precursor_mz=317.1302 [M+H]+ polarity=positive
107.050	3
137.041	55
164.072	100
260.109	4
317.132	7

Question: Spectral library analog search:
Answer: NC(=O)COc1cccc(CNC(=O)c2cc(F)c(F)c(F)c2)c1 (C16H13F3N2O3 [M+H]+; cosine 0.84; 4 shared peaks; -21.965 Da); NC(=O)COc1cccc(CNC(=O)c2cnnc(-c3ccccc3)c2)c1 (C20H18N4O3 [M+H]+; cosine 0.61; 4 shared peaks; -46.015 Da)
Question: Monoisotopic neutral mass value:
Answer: 316.1223
Question: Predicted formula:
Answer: C17H17FN2O3
Question: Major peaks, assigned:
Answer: 260.109 C15H15FNO2+; 137.041 C8H6FO+
Question: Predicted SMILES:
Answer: Cc1cc(C(=O)NCc2cccc(OCC(N)=O)c2)ccc1F
Question: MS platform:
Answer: Bruker timsTOF Pro 2
Question: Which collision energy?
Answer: 20 eV
Question: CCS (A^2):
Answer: 168.2
